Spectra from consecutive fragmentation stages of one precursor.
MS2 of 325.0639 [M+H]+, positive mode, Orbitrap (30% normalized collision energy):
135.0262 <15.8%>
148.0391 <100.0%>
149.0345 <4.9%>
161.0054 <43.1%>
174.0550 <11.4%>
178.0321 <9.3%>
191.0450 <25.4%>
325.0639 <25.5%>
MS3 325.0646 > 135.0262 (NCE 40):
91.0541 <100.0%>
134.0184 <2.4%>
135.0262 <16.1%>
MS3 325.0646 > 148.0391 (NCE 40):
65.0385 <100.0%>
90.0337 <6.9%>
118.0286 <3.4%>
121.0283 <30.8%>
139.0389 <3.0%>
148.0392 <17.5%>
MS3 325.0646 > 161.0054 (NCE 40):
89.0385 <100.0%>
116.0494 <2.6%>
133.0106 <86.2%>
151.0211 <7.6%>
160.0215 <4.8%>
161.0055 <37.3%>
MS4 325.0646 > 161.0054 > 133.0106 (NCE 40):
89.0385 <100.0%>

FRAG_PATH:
C17H13N2O3S+ -(C9H6N2O3)-> C8H7S+
C17H13N2O3S+ -(C9H7NOS)-> C8H6NO2+
C17H13N2O3S+ -(C8H8N2O2)-> C9H5OS+ -(CO)-> C8H5S+
- MolecularFormula: C17H12N2O3S
- Common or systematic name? N'-(1,3-benzodioxol-5-ylmethylene)-1-benzothiophene-3-carbohydrazide
- Give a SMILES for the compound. O=C(NN=Cc1ccc2c(c1)OCO2)c1csc2ccccc12
